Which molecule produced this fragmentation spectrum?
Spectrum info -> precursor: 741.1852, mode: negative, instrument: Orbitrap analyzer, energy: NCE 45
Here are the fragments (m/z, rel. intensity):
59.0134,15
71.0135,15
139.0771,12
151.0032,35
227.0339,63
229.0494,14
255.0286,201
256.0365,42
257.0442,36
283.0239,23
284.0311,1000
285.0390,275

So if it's [M-H]-, the molecule itself is 741.1852 + 1.0073 = 742.1925 Da.
5 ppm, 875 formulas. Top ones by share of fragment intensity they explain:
C36H39Cl2F3O9 +0.2 ppm, 100%
C33H27F5N8O7 +0.3 ppm, 100%
C32H38O20 -4.3 ppm, 99%
Tie-break: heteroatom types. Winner C32H38O20 (-4.3 ppm, RDBE 14); runner-up C36H39Cl2F3O9 needs more element kinds.
Annotated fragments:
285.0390 C15H9O6-, loss of C17H28O14
284.0311 C15H8O6-, loss of C17H29O14
257.0442 C14H9O5-, loss of C18H28O15
256.0365 C14H8O5-, loss of C18H29O15
255.0286 C14H7O5-, loss of C18H30O15
151.0032 C7H3O4-, loss of C25H34O16; flavonoid A-ring RDA ion (1,3A-)
Rough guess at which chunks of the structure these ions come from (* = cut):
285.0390 *Oc1c(-c2ccc(O)cc2)oc2cc(O)cc(O)c2c1=O
284.0311 *Oc1c(-c2ccc(O)cc2)oc2cc(O)cc(O)c2c1=O
Correct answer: O=c1c(OC2OC(CO)C(O)C(OC3OC(CO)C(O)C(O)C3OC3OCC(O)C(O)C3O)C2O)c(-c2ccc(O)cc2)oc2cc(O)cc(O)c12 with formula C32H38O20
Which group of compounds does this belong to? Flavonoids / Flavonoid glycosides
